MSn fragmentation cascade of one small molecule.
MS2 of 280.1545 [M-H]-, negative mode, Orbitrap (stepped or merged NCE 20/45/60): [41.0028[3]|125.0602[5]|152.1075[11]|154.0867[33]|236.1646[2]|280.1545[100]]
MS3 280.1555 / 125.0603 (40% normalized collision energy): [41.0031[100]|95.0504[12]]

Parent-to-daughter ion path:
C15H22NO4-, minus C8H13NO2 gives C7H9O2-
1. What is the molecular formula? C15H23NO4
2. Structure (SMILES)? O=C(O)C1CC12CCN(C(=O)CCC1CCCO1)CC2
